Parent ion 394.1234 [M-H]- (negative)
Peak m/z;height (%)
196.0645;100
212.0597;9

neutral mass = 395.1304
candidate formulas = C19H15F2N7O (+0.2 ppm), C21H21N3O3S (+0.8 ppm), C11H19F6N7S (-5.1 ppm), C22H22NO4P (+5.1 ppm), C10H27ClFN7O2S2 (-8.5 ppm); 139 CHNOPSFCl formulas within 10 ppm
formula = C21H21N3O3S
rdbe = 13
name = N-(4-{[4-(propan-2-yl)phenyl]sulfamoyl}phenyl)pyridine-4-carboxamide
smiles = CC(C)c1ccc(NS(=O)(=O)c2ccc(NC(=O)c3ccncc3)cc2)cc1
instrument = Bruker timsTOF Pro 2
collision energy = 40 eV
ccs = 197.7
